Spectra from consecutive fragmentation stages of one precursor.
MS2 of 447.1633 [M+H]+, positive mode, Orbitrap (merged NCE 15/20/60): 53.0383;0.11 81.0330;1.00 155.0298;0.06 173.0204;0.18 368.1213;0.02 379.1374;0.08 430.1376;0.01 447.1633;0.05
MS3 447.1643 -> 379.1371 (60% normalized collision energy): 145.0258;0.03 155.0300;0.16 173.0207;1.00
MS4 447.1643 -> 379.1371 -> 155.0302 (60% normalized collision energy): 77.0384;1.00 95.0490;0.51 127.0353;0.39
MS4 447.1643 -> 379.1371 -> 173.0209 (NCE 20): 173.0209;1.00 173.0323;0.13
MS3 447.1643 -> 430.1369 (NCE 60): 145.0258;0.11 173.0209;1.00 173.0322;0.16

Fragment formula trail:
C22H22F3N4O3+ -(C4H4O)-> C18H18F3N4O2+ -(C10H13FN4O)-> C8H5F2O+
C22H22F3N4O3+ -(C4H4O)-> C18H18F3N4O2+ -(C10H14N4O)-> C8H4F3O+
C22H22F3N4O3+ -(H3N)-> C22H19F3N3O3+
Q: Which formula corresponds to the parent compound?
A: C22H21F3N4O3
Q: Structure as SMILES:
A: O=C(NCc1ccco1)c1cc(C2CCN(C(=O)c3cccc(C(F)(F)F)c3)CC2)[nH]n1
